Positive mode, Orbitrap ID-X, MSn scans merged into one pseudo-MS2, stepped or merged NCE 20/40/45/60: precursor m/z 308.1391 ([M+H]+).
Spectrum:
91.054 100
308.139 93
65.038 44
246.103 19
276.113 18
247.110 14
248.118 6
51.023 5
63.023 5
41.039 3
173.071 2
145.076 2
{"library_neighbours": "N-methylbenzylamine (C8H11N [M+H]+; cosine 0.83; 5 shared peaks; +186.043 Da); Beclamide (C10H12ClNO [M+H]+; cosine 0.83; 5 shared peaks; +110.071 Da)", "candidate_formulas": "C10H18F5N3O2 (-0.3 ppm), C18H17N3O2 (-0.8 ppm), C11H22F4NO2P (-2.0 ppm), C12H23Cl2N5 (-4.0 ppm), C11H14FN9O (+4.2 ppm); 16 CHNOPSFCl formulas within 5 ppm", "formula": "C18H17N3O2", "fragments": "276.113 C17H14N3O+, 248.118 C16H14N3+, 246.103 C16H12N3+, 91.054 C7H7+", "neutral_losses": "CH4O (methanol) to 276.113", "smiles": "COC(=O)c1cnc2nc(C)ccc2c1NCc1ccccc1"}
